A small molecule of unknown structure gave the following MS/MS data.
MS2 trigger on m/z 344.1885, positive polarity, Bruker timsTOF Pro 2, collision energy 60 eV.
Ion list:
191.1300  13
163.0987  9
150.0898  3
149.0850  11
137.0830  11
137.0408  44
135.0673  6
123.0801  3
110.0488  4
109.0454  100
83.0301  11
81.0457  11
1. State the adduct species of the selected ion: [M+H]+
2. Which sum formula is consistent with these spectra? C18H22FN5O
3. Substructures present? amide; aniline nitrogen; benzene ring; pyrrolidine; pyrimidine; aryl fluoride
4. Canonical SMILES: CNc1cc(N2CCCC2CNC(=O)c2cc(F)ccc2C)ncn1
